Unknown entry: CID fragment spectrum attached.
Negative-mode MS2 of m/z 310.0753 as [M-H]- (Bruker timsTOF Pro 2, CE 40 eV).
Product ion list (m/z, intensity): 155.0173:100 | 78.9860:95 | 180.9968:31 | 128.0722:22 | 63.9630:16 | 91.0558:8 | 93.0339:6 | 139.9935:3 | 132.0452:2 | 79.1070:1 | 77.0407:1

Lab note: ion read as [M-H]-, so M = 310.0753 + 1.0073 = 311.0826 Da.
The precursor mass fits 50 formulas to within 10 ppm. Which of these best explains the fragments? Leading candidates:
C12H19F2NO2S2 +0.2 ppm, 99%
C14H17NO5S -0.5 ppm, 99%
C8H18N5O4PS +2.8 ppm, 99%
Coverage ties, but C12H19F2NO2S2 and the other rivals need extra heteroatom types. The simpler C14H17NO5S is right (-0.5 ppm; RDBE 7).
What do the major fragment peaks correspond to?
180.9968 C8H5O3S-, loss of C6H11NO2
155.0173 C7H7O2S-, loss of C7H9NO3
139.9935 C6H4O2S-, loss of C8H12NO3
128.0722 C6H10NO2-, loss of C8H6O3S
93.0339 C6H5O-, loss of C8H11NO4S
78.9860 CH3O2S-, loss of C13H13NO3
63.9630 O2S-, loss of C14H16NO3
With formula C14H17NO5S, the structure that explains the spectrum is O=C(c1ccccc1S(C)(=O)=O)N1CCC(C)(C(=O)O)C1.
